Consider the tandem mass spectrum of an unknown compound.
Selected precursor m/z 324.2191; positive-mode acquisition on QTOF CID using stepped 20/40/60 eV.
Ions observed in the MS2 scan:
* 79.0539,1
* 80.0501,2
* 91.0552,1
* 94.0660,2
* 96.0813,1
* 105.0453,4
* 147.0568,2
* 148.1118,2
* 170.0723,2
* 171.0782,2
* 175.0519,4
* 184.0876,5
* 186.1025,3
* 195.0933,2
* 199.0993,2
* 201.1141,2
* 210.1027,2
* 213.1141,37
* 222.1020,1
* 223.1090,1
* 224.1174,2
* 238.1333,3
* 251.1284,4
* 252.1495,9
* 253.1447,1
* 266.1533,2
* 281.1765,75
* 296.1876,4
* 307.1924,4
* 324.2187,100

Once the [M+H]+ adduct is accounted for, M = 324.2191 - 1.0073 = 323.2118 Da.
Within 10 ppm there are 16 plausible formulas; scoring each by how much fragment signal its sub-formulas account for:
C19H25N5 +2.6 ppm, 97%
C18H30ClN3 -3.1 ppm, 79%
C11H29N7O2S +4.6 ppm, 84%
C18H29NO4 +6.7 ppm, 75%
C16H31F2NOS +7.4 ppm, 73%
Record: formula C19H25N5; mass accuracy +2.6 ppm; RDBE 10; chosen by fragment support.
Sub-formulas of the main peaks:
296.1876 C17H22N5+, loss of ethylene (C2H4)
281.1765 C17H21N4+, loss of C2H5N
252.1495 C16H18N3+, loss of C3H8N2
251.1284 C15H15N4+, loss of C4H11N
213.1141 C12H13N4+, loss of C7H13N
184.0876 C11H10N3+, loss of C8H16N2
105.0453 C6H5N2+, loss of C13H21N3
Structural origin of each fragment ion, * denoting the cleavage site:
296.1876 *c1cc(N2CCC3(CCC3N)CC2)nc(-c2ccncc2)n1
281.1765 *CC1(*)CCN(c2cc(CC)nc(-c3ccncc3)n2)CC1
184.0876 *c1cc(CC)nc(-c2ccncc2)n1
105.0453 *c1cc(CC)nc(*)n1
With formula C19H25N5, the structure that explains the spectrum is CCc1cc(N2CCC3(CCC3N)CC2)nc(-c2ccncc2)n1.
Heads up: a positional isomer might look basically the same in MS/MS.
